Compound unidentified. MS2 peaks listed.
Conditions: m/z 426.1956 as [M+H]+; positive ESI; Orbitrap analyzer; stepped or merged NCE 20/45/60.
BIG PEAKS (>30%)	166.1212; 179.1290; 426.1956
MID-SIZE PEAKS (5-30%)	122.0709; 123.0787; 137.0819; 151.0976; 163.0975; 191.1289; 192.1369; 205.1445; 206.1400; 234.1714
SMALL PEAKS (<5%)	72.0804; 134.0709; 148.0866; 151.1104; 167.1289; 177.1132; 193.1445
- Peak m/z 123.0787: C6H9N3+
- What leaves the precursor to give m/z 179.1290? C13H13NO2S
- What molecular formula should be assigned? C22H27N5O2S
- Count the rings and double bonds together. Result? 12
- Report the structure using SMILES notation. CCN(CC)c1ccc(N2CCN(S(=O)(=O)c3ccc4ccccc4c3)CC2)nn1
